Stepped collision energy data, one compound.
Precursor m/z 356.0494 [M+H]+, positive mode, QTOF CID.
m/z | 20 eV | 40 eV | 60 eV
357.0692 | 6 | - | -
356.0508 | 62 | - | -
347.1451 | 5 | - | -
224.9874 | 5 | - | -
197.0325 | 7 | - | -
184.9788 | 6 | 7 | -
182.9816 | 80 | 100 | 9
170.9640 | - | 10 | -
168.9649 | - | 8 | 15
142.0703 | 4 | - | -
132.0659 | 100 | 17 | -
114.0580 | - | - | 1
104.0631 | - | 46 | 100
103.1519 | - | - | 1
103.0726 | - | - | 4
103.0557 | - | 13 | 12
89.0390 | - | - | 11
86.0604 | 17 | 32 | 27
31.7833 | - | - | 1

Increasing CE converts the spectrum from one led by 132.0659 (C5H10NO3+) to one led by 104.0631 (C8H8+).
Q: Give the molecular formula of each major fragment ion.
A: 182.9816 C8H8Br+, 168.9649 C7H6Br+, 132.0659 C5H10NO3+, 104.0631 C8H8+, 103.0557 C8H7+, 86.0604 C4H8NO+
Q: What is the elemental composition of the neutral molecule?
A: C15H18BrNO4
Q: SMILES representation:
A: CC(CC(=O)N1CCOC(C(=O)O)C1)c1ccccc1Br
